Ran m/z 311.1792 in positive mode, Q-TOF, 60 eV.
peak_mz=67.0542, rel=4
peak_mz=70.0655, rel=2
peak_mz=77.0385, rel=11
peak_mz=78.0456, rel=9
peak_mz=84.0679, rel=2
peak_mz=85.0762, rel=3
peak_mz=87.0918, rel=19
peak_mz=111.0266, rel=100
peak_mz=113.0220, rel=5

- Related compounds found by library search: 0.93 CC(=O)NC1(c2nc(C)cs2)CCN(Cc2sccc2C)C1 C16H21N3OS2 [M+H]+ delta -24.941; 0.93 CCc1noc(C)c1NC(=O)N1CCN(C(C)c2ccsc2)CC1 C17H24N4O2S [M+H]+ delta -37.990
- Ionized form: [M+H]+
- Neutral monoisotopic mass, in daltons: 310.1715
- Formulas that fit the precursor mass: C16H26N2O2S (+1.4 ppm), C15H31ClO2S (-4.5 ppm), C13H24F2N2O4 (+4.9 ppm); 25 CHNOPSFCl formulas within 10 ppm
- Elemental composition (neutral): C16H26N2O2S
- Structure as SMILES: CCC(CO)N1CCN(C(=O)CCc2ccc(C)s2)CC1
